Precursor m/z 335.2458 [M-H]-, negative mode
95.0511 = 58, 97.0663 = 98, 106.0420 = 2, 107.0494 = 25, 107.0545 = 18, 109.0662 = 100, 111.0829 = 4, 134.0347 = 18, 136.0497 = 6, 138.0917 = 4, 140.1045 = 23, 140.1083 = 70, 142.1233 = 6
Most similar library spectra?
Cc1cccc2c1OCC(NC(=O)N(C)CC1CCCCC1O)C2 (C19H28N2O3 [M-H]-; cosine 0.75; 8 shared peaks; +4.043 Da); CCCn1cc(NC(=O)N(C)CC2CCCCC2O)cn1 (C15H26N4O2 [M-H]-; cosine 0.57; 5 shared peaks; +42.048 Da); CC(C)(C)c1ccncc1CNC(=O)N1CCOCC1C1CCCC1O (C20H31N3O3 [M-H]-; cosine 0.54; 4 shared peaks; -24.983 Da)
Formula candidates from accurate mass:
C18H32N4O2 (+1.6 ppm), C16H37N2O3P (-3.3 ppm), C13H33ClN8 (+4.2 ppm), C15H36N4O2S (-8.4 ppm), C13H30F2N8 (-9.1 ppm); 13 CHNOPSFCl formulas within 10 ppm
Deduce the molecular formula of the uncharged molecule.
C18H32N4O2
Formula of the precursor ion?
C18H31N4O2-
Assigned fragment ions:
140.1045 C6H12N4-; 107.0494 C7H7O-; 97.0663 C6H9O-
Moieties:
alcohol, urea, pyrazole
Which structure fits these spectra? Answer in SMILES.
C1CCCC(CN(C)C(=O)Nc2cnn(CC(C)C)c2CC)C1O
Which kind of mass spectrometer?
Bruker timsTOF Pro 2
Collision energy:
60 eV
CCS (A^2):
191.1
